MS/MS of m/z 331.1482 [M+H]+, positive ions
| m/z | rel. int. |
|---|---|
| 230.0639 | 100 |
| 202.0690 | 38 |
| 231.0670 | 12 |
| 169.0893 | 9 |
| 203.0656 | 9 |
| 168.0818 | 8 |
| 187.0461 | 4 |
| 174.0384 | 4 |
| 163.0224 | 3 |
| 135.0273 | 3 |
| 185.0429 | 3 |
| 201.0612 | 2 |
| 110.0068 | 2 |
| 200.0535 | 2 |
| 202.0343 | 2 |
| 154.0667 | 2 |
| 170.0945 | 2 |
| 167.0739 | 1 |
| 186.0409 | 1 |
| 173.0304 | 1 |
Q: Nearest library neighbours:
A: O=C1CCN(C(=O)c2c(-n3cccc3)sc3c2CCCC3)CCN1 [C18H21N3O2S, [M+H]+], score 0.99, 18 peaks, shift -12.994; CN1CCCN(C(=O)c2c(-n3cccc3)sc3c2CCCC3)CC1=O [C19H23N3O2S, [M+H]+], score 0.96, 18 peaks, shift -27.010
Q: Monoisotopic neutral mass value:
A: 330.1402
Q: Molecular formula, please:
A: C18H22N2O2S
Q: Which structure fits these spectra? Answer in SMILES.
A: O=C(c1c(-n2cccc2)sc2c1CCCC2)N1CCC(O)CC1
Q: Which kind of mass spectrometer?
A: Bruker timsTOF Pro 2
Q: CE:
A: 40 eV
Q: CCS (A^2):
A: 175.6
